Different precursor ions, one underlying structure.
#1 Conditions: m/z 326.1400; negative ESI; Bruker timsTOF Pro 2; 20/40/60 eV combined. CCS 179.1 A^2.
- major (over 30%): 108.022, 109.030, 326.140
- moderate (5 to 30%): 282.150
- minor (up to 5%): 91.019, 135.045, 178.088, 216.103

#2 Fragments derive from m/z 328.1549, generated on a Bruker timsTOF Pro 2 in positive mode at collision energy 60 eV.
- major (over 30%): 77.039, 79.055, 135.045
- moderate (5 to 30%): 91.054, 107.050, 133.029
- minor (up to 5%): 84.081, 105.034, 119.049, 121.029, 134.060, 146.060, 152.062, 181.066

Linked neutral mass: 327.1473 from 326.1400 as [M-H]-; 327.1476 from 328.1549 as [M+H]+
Question: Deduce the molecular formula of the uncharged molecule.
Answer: C19H21NO4
Question: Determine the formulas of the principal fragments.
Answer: from the [M+H]+ precursor, 135.045 C8H7O2+; 133.029 C8H5O2+; 107.050 C7H7O+; 79.055 C6H7+; 77.039 C6H5+
Question: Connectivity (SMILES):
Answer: CCN(Cc1ccccc1C(=O)O)CC1COc2ccccc2O1
